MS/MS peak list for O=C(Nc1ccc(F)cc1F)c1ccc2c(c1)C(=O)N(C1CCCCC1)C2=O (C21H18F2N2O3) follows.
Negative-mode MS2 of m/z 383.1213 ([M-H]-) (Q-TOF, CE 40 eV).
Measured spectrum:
136.021 141
210.036 552
224.038 22
228.104 46
238.032 197
252.033 25
280.030 67
281.038 378
335.118 29
337.101 136
343.110 268
363.116 999
CCS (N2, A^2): 196.4
